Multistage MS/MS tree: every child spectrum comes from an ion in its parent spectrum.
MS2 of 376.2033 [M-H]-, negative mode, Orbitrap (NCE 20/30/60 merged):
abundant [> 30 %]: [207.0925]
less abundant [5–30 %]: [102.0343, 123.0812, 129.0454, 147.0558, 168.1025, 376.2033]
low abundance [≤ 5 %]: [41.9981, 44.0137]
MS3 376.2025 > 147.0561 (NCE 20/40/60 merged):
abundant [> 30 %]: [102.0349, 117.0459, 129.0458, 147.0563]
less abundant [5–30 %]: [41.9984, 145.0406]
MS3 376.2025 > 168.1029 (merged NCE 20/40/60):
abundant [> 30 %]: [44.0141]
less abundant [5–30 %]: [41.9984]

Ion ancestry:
C23H26N3O2- -(C14H12N2)-> C9H14NO2-
From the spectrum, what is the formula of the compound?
C23H27N3O2
Give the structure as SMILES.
O=C(NC1CCCCCC1CO)C(c1ccccc1)n1cnc2ccccc21
